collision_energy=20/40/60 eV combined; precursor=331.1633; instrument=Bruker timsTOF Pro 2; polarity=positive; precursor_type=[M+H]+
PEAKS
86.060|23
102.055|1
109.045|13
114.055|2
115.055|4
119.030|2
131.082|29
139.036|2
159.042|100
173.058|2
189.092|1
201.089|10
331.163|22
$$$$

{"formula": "C16H21F3N2O2", "smiles": "CCCC(NC(=O)C1CNCCO1)c1cccc(C(F)(F)F)c1"}
